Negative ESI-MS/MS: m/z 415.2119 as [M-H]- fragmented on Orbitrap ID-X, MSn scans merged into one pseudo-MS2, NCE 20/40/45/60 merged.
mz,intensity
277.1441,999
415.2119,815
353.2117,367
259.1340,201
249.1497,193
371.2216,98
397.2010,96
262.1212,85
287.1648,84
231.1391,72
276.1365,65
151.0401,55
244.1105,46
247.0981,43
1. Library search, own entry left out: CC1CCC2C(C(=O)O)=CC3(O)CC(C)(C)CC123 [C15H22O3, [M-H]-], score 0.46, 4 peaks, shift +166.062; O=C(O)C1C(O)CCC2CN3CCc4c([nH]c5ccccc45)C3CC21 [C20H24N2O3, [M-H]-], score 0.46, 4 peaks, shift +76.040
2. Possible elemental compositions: C24H32O6 (-1.7 ppm), C22H32ClF3N2 (-3.4 ppm), C17H38ClFN4S2 (-4.5 ppm); 52 CHNOPSFCl formulas within 5 ppm
3. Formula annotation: C24H32O6
4. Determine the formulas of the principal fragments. 397.2010 C24H29O5-, 371.2216 C23H31O4-, 353.2117 C23H29O3-, 287.1648 C18H23O3-, 277.1441 C16H21O4-, 262.1212 C15H18O4-, 259.1340 C16H19O3-, 249.1497 C15H21O3-
5. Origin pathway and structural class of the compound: Terpenoids; Steroids; Bufadienolides
6. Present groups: ketone; alcohol; steroid-type tetracycle
7. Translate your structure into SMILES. CC12CCC(O)CC1CCC1C2C(=O)C(O)C2(C)C(c3ccc(=O)oc3)CCC12O
8. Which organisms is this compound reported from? Bufo gargarizans, Bufo bufo
